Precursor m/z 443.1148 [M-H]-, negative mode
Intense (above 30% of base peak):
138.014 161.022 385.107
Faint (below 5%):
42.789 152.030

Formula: C21H23F3O5S
Fragments: 385.107 C19H20F3O3S-, 161.022 C7H4F3O-, 138.014 C7H6OS-
Rdbe: 9
Smiles: S(CC(COc1ccc(C(F)(F)F)cc1)OCC)c1ccc(OCC(=O)O)c(C)c1
Name: Seladelpar
Instrument: Orbitrap ID-X
Collision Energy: 30% (normalized)
